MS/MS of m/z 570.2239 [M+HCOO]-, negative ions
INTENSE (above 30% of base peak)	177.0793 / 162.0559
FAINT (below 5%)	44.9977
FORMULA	C31H31N3O5
PRECURSOR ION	C32H32N3O7-
FRAGMENTS	177.0793 C10H11NO2-, 162.0559 C9H8NO2-
SMILES	c1ccc(CN2C(=O)c3ccccc3NC2c2ccc(OC)c(COc3c(C)cc(NC(C)=O)cc3C)c2)o1
INSTRUMENT	Orbitrap ID-X
COLLISION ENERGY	NCE 60%
